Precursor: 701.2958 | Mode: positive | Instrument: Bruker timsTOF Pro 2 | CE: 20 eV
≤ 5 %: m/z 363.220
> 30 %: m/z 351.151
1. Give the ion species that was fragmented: [2M+H]+
2. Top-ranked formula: C21H19FN2O2
